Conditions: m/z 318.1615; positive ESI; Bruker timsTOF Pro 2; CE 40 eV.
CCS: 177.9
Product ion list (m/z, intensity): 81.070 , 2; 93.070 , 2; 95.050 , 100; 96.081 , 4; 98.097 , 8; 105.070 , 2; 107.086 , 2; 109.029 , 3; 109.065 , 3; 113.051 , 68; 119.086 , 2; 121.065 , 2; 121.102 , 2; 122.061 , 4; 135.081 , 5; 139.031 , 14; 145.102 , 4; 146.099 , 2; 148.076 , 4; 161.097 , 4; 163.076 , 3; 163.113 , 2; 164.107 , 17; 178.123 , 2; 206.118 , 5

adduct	[M+H]+
neutral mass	317.1540
precursor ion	C17H21FN3O2+
formula	C17H20FN3O2
smiles	Cc1ccc(C2CC(C)CCN2C(=O)Nc2ccncc2F)o1
